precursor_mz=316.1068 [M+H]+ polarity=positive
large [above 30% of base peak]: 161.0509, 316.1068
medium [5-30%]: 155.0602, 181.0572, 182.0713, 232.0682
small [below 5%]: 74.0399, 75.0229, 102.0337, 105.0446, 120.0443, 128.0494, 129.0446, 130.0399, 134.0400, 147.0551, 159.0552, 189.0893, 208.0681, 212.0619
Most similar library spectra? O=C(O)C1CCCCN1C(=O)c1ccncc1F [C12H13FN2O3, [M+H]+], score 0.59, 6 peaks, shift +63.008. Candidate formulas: C14H13F4N3O (+0.2 ppm), C14H14ClN7 (-1.3 ppm), C11H17N5O4S (-1.9 ppm), C17H12F3N3 (+3.8 ppm), C10H15FN7O2P (-4.3 ppm); 26 CHNOPSFCl formulas within 5 ppm. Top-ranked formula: C14H13F4N3O. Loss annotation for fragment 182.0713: C3H6F4O. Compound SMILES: FC(F)c1nc(N2CCOC(C(F)F)C2)c2ccccc2n1. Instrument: Orbitrap ID-X, MSn scans merged into one pseudo-MS2. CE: NCE 20/40/60 merged.
